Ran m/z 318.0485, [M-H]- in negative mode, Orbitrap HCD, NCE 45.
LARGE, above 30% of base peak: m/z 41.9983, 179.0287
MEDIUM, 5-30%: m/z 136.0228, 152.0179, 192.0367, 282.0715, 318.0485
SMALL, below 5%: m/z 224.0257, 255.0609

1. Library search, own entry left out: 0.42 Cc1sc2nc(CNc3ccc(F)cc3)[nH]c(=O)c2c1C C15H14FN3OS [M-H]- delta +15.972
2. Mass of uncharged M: 319.0546
3. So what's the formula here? C15H14ClN3OS
4. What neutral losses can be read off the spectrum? ClH (hydrogen chloride) to 282.0715
5. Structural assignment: Cc1sc2nc(CNc3ccccc3Cl)[nH]c(=O)c2c1C
6. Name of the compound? 2-[(2-chloroanilino)methyl]-5,6-dimethylthieno[2,3-d]pyrimidin-4(3H)-one
